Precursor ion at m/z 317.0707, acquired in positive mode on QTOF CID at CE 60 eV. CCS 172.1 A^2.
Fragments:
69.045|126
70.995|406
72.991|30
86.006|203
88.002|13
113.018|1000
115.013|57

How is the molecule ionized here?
[M+H]+
Exact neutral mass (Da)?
316.0630
What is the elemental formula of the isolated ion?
C14H13N4O3S+
What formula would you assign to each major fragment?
113.018 C4H5N2S+, 86.006 C3H4NS+
m/z 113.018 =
C4H5N2S+
What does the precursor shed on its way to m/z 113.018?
C10H8N2O3
Top-ranked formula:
C14H12N4O3S
Calculate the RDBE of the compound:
11
Substructure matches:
amide; benzene ring; thiazole
Suggested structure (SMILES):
CC(=O)Nc1nc(Cn2c(-c3ccccc3)noc2=O)cs1
Compound:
N-{4-[(5-oxo-3-phenyl-4,5-dihydro-1,2,4-oxadiazol-4-yl)methyl]-1,3-thiazol-2-yl}acetamide
